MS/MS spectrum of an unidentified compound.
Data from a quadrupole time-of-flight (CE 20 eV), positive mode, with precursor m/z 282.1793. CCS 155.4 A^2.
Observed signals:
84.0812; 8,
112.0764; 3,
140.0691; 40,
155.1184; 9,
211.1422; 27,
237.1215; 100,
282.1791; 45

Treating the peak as [M+H]+ leaves a neutral of 282.1793 - 1.0073 = 281.1720 Da.
Mass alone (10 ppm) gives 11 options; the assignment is C12H22F3N3O, error +1.9 ppm, RDBE 2.
So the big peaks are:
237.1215 C10H16F3N2O+, loss of dimethylamine or ethylamine (C2H7N)
211.1422 C9H18F3N2+, loss of C3H5NO
155.1184 C8H15N2O+, loss of C4H8F3N
140.0691 C5H9F3N+, loss of C7H14N2O
84.0812 C5H10N+, loss of C7H13F3N2O
Which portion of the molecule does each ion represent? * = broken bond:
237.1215 *C(=O)N1CCC(CN(CC)CC(F)(F)F)C1
211.1422 *N1CCC(CN(CC)CC(F)(F)F)C1
155.1184 *CC1CCN(C(=O)NCC)C1
140.0691 *CN(CC)CC(F)(F)F
The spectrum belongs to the C12H22F3N3O compound CCNC(=O)N1CCC(CN(CC)CC(F)(F)F)C1.
